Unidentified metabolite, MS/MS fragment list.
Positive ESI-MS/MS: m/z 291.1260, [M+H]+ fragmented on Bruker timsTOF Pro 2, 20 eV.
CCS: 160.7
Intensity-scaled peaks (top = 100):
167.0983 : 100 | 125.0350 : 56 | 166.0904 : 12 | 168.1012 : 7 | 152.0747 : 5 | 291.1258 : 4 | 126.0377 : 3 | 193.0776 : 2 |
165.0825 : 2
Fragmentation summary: 167.0983 C9H12FN2+, 166.0904 C9H11FN2+, 125.0350 C5H5N2O2+
What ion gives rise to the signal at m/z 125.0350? C5H5N2O2+
Molecular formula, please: C14H15FN4O2
What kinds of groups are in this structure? amide; aniline nitrogen; benzene ring; aryl fluoride
Give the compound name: 1-(6-fluoro-4-methyl-1,2,3,4-tetrahydroquinoxalin-1-yl)-2-(5-methyl-1,3,4-oxadiazol-2-yl)ethan-1-one
Report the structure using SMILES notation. Cc1nnc(CC(=O)N2CCN(C)c3cc(F)ccc32)o1
